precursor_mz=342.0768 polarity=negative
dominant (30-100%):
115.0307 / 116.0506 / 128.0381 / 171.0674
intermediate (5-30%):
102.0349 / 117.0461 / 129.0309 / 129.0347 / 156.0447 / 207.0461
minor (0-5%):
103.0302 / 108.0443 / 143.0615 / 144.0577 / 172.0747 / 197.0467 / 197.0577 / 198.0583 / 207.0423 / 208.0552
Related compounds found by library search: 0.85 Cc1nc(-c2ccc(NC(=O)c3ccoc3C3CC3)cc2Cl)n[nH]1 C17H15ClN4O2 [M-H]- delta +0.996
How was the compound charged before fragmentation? [M-H]-
Formulas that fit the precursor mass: C16H14ClN5O2 (+1.4 ppm), C14H13N7O2S (-3.1 ppm), C11H20ClFN3O4P (-6.8 ppm), C12H18N5O3PS (-7.9 ppm), C14H13ClF3N5 (+8.5 ppm); 87 CHNOPSFCl formulas within 10 ppm
Best-fit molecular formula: C16H14ClN5O2
Rings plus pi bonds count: 12
Substructure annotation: amide; benzene ring; pyridine; aryl chloride
SMILES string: Cc1ccc(C(=O)Nc2ccc(-c3n[nH]c(C)n3)c(Cl)c2)c(=O)[nH]1
Which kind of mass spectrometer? Bruker timsTOF Pro 2
Which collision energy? 60 eV
Collision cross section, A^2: 182.5
